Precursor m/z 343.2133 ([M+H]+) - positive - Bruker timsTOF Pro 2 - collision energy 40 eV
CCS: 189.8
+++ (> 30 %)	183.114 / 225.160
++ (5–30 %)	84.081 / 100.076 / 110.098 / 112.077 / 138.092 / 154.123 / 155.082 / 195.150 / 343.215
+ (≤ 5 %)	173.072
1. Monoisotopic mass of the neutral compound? 342.2056
2. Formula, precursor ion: C19H27N4O2+
3. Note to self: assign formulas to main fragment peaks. 225.160 C12H21N2O2+; 183.114 C9H15N2O2+; 155.082 C7H11N2O2+; 154.123 C9H16NO+; 138.092 C8H12NO+; 112.077 C6H10NO+; 100.076 C5H10NO+; 84.081 C5H10N+
4. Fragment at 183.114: C9H15N2O2+
5. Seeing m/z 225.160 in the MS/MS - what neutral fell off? C7H6N2
6. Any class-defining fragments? 100.076 = methylene-morpholinium
7. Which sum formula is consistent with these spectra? C19H26N4O2
8. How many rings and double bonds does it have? 9
9. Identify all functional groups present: amide, tertiary amine, benzene ring, morpholine, pyrrolidine, imidazole
10. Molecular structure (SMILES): CC1CN(C(=O)CCn2cnc3ccccc32)CC1N1CCOCC1
